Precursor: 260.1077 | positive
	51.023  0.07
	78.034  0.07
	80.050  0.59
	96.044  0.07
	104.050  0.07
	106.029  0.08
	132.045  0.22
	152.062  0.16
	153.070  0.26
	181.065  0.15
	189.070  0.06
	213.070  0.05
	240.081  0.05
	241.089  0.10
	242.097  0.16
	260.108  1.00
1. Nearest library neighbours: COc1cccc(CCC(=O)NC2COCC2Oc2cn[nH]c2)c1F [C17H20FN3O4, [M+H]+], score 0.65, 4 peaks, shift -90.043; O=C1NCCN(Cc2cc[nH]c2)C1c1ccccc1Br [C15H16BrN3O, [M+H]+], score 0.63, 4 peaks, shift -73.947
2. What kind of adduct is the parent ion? [M+H]+
3. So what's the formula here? C18H13NO
4. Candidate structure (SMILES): O=C(C=Cc1ccc2ccccc2c1)c1cccnc1
5. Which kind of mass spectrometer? Orbitrap ID-X, MSn scans merged into one pseudo-MS2
6. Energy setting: NCE 20/40/45/60 merged
